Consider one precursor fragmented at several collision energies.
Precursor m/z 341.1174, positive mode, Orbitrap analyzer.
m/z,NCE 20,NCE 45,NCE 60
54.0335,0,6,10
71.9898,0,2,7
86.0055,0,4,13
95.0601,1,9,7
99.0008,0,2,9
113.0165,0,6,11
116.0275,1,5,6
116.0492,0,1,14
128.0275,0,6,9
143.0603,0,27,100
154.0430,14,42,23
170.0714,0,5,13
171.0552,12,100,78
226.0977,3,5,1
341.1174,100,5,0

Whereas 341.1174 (C16H17N6OS+) is the most intense fragment under gentle conditions, 143.0603 (C9H7N2+) prevails under harsh ones.
ADDUCT	[M+H]+
FRAGMENTS	171.0552 C10H7N2O+, 170.0714 C10H8N3+, 154.0430 C6H8N3S+, 143.0603 C9H7N2+, 116.0492 C8H6N+, 113.0165 C4H5N2S+, 54.0335 C3H4N+
FORMULA	C16H16N6OS
SMILES	Cc1nnc(N2CC(NC(=O)c3cccc(-n4cccn4)c3)C2)s1
